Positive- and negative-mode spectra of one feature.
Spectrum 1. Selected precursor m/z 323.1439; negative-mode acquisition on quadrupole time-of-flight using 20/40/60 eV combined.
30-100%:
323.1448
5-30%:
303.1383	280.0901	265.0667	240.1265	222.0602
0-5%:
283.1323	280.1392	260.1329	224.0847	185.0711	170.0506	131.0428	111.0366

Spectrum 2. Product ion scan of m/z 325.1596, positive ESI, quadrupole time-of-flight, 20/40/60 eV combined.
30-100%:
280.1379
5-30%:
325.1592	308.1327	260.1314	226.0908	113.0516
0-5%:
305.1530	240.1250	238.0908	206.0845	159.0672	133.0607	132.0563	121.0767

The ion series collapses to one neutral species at 324.1512 from 323.1439 as [M-H]-, 324.1523 from 325.1596 as [M+H]+.
FORMULA: C14H18F2N6O
FRAGMENTS: from the [M+H]+ precursor, 308.1327 C14H16F2N5O+; 305.1530 C14H18FN6O+; 280.1379 C13H16F2N5+; 238.0908 C10H10F2N5+; 226.0908 C9H10F2N5+
SMILES: Cc1cc(C(F)F)n(-c2cc(NC(C(N)=O)C(C)C)ncn2)n1
